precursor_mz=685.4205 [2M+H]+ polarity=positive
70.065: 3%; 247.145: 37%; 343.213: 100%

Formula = C19H26N4O2
Diagnostic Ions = 70.065 = pyrrolinium (proline/pyrrolidine immonium)
Rdbe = 9
Name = 2-(3,5-dimethyl-1H-pyrazol-4-yl)-N-[(4-methoxy-3-methylphenyl)methyl]pyrrolidine-1-carboxamide
Smiles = COc1ccc(CNC(=O)N2CCCC2c2c(C)n[nH]c2C)cc1C
Instrument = Bruker timsTOF Pro 2
Collision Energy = 20 eV
Ccs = 253.2
